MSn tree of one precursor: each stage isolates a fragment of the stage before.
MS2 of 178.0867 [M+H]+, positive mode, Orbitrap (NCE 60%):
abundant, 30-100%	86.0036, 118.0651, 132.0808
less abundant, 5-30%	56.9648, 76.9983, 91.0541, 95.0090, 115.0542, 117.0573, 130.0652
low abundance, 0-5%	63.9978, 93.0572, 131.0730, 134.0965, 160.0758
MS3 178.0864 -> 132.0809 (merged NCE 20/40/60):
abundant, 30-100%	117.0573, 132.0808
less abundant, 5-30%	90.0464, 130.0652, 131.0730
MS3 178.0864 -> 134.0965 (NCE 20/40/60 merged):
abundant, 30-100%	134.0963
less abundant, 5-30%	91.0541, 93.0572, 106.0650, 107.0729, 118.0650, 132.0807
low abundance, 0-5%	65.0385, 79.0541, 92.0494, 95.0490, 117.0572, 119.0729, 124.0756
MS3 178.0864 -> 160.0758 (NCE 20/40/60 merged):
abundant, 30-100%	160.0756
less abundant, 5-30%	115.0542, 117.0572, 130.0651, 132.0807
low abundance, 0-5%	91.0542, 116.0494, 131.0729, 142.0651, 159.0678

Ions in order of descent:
C10H12NO2+ -(CH2O2)-> C9H10N+
C10H12NO2+ -(CO2)-> C9H12N+
C10H12NO2+ -(H2O)-> C10H10NO+
{"formula": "C10H11NO2", "smiles": "Cc1ccncc1C1CC1C(=O)O"}
